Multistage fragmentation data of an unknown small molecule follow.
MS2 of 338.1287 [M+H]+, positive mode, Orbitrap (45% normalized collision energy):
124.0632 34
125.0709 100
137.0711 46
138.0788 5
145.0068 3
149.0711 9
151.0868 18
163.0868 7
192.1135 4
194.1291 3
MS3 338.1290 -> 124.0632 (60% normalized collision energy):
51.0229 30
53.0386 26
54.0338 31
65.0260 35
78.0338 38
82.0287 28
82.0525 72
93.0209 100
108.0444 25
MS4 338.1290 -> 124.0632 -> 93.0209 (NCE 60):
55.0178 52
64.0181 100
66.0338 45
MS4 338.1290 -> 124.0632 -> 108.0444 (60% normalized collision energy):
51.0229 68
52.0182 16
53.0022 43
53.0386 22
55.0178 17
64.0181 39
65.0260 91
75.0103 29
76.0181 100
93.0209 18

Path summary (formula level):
C14H20N5O3S+ -(C8H12N3O2S)-> C6H8N2O+ -(CH5N)-> C5H3NO+
C14H20N5O3S+ -(C8H12N3O2S)-> C6H8N2O+ -(H2N)-> C6H6NO+
Formula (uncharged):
C14H19N5O3S
Predicted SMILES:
COc1ccnc(N2CCN(S(=O)(=O)c3cn[nH]c3C)CC2)c1
